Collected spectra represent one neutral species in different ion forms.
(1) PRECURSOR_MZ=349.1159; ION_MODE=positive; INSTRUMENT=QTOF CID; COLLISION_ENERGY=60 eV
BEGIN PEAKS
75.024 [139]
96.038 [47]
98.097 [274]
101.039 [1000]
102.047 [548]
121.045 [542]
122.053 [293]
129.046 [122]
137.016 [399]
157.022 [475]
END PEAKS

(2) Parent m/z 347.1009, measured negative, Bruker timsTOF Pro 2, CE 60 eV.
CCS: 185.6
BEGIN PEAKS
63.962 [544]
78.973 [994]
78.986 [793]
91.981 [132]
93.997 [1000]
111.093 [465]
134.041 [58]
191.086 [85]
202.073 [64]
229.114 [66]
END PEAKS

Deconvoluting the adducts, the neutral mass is 348.1086 from 349.1159 as [M+H]+, 348.1082 from 347.1009 as [M-H]-.
Question: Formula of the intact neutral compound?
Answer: C15H22ClFN2O2S
Question: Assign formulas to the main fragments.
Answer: from the [M+H]+ precursor, 122.053 C8H7F+; 121.045 C8H6F+; 102.047 C8H6+; 101.039 C8H5+; 98.097 C6H12N+
Question: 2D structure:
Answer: CC(c1ccc(F)c(Cl)c1)N1CCC(CNS(C)(=O)=O)CC1
Question: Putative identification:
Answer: N-({1-[1-(3-chloro-4-fluorophenyl)ethyl]piperidin-4-yl}methyl)methanesulfonamide
